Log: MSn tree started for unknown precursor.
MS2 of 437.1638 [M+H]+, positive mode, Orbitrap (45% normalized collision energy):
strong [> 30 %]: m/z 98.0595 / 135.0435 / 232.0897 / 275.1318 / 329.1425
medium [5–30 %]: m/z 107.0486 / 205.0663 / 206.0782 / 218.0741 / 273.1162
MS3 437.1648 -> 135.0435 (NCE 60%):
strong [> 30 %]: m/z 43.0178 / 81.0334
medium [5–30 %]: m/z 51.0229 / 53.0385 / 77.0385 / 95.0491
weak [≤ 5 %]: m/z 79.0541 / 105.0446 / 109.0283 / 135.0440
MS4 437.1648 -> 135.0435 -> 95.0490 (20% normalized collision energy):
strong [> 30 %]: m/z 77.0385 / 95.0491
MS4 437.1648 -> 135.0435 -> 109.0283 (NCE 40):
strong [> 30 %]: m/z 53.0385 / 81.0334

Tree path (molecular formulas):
C23H25N4O3S+ -(C15H18N4OS)-> C8H7O2+ -(C2O)-> C6H7O+
C23H25N4O3S+ -(C15H18N4OS)-> C8H7O2+ -(C2H2)-> C6H5O2+
MolecularFormula: C23H24N4O3S. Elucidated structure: CCc1csc(-c2ccc(N3CCN(C(=O)C4COc5ccccc5O4)CC3)nc2)n1. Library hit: 1-(2,3-DIHYDRO-1,4-BENZODIOXINE-2-CARBONYL)-4-[5-(4-ETHYL-1,3-THIAZOL-2-YL)PYRIDIN-2-YL]PIPERAZINE.
